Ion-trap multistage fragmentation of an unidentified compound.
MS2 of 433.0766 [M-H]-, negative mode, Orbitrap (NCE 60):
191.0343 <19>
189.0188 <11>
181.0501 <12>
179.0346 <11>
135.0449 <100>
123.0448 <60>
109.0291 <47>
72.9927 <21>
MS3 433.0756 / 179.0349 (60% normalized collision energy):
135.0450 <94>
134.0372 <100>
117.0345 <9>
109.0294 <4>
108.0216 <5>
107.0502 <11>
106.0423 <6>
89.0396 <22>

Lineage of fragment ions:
C20H17O11-, minus C11H10O7 gives C9H7O4-
1. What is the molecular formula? C20H18O11
2. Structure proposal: O=C(C=Cc1ccc(O)c(O)c1)OC(C(=O)O)C(O)(Cc1ccc(O)c(O)c1)C(=O)O
3. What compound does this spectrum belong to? Fukinolic acid
